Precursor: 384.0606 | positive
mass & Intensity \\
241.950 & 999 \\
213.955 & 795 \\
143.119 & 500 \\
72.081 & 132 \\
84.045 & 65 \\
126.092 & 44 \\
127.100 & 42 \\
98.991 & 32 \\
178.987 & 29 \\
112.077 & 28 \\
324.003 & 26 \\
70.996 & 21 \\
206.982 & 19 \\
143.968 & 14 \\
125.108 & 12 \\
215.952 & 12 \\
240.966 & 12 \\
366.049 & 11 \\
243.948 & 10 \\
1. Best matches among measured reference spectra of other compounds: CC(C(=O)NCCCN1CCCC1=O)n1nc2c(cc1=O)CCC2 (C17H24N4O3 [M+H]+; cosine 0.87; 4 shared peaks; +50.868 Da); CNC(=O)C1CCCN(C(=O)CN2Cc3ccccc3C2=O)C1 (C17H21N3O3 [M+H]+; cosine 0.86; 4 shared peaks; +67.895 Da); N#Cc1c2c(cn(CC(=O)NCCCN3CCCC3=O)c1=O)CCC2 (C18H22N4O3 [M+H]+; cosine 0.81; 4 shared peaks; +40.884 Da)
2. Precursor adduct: [M+H]+
3. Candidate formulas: C14H12ClF2N7S (+0.5 ppm), C16H18ClN3O2S2 (+1.1 ppm), C15H17Cl2F2NO4 (+8.0 ppm), C11H16ClF2N7S2 (-8.3 ppm); 180 CHNOPSFCl formulas within 10 ppm
4. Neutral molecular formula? C16H18ClN3O2S2
5. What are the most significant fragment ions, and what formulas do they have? 241.950 C9H5ClNOS2+, 213.955 C8H5ClNS2+, 143.119 C7H15N2O+, 127.100 C7H13NO+, 126.092 C7H12NO+, 84.045 C4H6NO+, 72.081 C4H10N+
6. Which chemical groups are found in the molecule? amide; lactam; thiophene; thiazole; aryl chloride
7. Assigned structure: CC(C)N1CCC(NC(=O)Cc2csc(-c3ccc(Cl)s3)n2)C1=O
8. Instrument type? Bruker timsTOF Pro 2
9. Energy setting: 40 eV
10. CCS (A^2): 184.0
